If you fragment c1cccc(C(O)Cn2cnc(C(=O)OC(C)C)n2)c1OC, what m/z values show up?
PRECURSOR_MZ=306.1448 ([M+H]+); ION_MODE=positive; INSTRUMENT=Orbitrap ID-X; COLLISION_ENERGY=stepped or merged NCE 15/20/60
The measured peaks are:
306.1436:6[C15H20N3O4+] 264.0983:20[C12H14N3O4+] 246.0876:100[C12H12N3O3+] 185.0583:4[C10H7N3O+] 131.0490:15[C9H7O+] 114.0296:17[C3H4N3O2+] 105.0697:34[C8H9+] 91.0540:6[C7H7+]
